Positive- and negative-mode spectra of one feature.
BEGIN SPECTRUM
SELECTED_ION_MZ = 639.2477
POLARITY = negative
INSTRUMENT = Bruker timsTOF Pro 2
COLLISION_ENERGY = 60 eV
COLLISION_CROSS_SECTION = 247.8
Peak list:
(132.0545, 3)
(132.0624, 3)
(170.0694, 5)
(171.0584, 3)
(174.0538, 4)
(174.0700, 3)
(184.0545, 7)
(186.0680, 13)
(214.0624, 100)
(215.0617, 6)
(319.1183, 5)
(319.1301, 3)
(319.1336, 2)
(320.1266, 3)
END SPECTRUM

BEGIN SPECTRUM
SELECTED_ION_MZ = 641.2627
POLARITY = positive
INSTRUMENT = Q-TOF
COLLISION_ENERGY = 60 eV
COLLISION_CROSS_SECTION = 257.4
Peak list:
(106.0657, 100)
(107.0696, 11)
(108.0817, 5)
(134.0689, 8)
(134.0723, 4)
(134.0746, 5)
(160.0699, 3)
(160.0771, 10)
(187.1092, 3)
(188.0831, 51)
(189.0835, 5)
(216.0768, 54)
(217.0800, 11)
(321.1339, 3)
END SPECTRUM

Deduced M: 320.1275 from 639.2477 as [2M-H]-; 320.1277 from 641.2627 as [2M+H]+.
Question: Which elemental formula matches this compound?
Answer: C18H16N4O2
Question: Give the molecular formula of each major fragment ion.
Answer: from the [2M+H]+ precursor, 216.0768 C11H10N3O2+; 188.0831 C10H10N3O+; 160.0771 C10H10NO+; 108.0817 C7H10N+; 106.0657 C7H8N+
Question: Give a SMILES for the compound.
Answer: O=C(Nc1ccc2c[nH]nc2c1)C1CC(=O)N(c2ccccc2)C1
